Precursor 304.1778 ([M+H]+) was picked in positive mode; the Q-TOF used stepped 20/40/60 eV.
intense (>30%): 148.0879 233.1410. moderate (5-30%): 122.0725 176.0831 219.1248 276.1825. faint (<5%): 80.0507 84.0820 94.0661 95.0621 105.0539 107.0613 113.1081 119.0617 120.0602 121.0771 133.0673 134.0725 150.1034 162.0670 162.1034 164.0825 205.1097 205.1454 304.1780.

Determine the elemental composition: C15H21N5O2
Resolved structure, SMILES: Cc1c(-c2cc(CN3CCCNC(=O)C3C)on2)cnn1C
